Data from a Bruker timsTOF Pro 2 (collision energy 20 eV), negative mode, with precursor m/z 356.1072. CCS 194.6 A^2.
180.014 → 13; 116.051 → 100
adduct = [M-H]-
formula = C18H19N3O3S
fragments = 180.014 C8H6NO2S-; 116.051 C8H6N-
rdbe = 11
smiles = Cc1ccccc1NC(=O)CN(C)S(=O)(=O)Cc1ccc(C#N)cc1
